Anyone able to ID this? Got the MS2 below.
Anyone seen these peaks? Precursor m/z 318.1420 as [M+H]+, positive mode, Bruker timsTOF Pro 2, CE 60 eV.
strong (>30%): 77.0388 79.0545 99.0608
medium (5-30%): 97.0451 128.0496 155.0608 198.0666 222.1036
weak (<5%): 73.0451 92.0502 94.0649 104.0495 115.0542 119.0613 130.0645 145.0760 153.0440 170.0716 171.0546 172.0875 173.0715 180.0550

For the [M+H]+ case the neutral comes to 318.1420 - 1.0073 = 317.1347 Da.
Formula: C17H17F2N3O, +2.4 ppm, RDBE 10 (one of 38 candidates at 10 ppm).
How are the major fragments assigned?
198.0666 C11H8N3O+, loss of C6H10F2
155.0608 C10H7N2+, loss of C7H11F2NO
99.0608 C6H8F+, loss of C11H10FN3O
79.0545 C6H7+, loss of C11H11F2N3O
77.0388 C6H5+, loss of C11H13F2N3O; phenyl
Fragment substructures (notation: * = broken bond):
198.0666 *C(=O)Nc1ccc(-c2ccccc2)nn1
155.0608 *c1ccc(-c2ccccc2)nn1
79.0545 *c1ccccc1
77.0388 *c1ccccc1
Answer: 1-(difluoromethyl)-N-(6-phenylpyridazin-3-yl)cyclopentane-1-carboxamide; C17H17F2N3O; O=C(Nc1ccc(-c2ccccc2)nn1)C1(C(F)F)CCCC1
